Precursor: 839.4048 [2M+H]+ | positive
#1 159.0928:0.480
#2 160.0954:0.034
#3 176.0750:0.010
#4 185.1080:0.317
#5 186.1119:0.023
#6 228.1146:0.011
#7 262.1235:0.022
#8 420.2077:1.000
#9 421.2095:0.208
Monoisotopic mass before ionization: 419.1991. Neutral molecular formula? C20H29N5O3S. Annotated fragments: 185.1080 C12H13N2+; 159.0928 C10H11N2+. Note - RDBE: 9. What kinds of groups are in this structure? sulfonamide, urea, benzene ring, piperidine, pyrazole. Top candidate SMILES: C1CN(S(=O)(=O)CC)CCC1NC(=O)NC(C)c1cnn(-c2ccccc2)c1C. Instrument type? Bruker timsTOF Pro 2. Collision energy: 20/40/60 eV combined. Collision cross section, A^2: 275.0.
